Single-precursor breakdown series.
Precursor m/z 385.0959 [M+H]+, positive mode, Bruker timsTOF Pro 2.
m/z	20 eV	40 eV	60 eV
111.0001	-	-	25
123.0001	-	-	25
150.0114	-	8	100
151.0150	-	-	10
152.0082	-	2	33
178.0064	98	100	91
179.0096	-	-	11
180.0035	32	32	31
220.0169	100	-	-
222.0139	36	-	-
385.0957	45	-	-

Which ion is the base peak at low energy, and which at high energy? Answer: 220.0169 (C11H7ClNO2+) and 150.0114 (C8H5ClN+), respectively.
1. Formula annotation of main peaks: 220.0169 C11H7ClNO2+; 178.0064 C9H5ClNO+; 150.0114 C8H5ClN+; 111.0001 C6H4Cl+
2. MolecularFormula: C20H17ClN2O4
3. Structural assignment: c12ccccc1OCC(CNC(=O)c1c(-c3ccccc3Cl)noc1C)O2
